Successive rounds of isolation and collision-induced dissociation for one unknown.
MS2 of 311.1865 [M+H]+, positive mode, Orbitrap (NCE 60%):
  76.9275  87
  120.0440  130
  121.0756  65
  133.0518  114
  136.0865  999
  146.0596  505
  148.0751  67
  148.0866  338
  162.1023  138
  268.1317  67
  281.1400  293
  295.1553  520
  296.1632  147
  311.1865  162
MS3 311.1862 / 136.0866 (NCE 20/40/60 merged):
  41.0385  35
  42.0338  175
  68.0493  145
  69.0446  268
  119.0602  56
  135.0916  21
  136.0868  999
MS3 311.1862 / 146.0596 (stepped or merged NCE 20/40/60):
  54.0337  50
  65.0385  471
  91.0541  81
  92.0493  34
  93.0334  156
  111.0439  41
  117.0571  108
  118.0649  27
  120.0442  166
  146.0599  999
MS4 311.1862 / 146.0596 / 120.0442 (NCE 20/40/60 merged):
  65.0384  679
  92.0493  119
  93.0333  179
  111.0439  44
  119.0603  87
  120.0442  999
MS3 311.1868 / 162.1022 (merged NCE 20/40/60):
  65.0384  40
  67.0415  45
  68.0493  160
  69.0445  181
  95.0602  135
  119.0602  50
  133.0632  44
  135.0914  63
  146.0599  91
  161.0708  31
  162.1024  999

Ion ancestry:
C18H23N4O+, minus C11H13NO gives C7H10N3+
C18H23N4O+, minus C9H15N3 gives C9H8NO+, minus C2H2 gives C7H6NO+
C18H23N4O+, minus C9H11NO gives C9H12N3+
Q: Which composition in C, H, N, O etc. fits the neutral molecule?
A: C18H22N4O
Q: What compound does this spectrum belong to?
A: 2-cyclopropyl-4-[4-(2-methoxyphenyl)piperazin-1-yl]pyrimidine
Q: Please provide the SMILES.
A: COc1ccccc1N1CCN(c2ccnc(C3CC3)n2)CC1
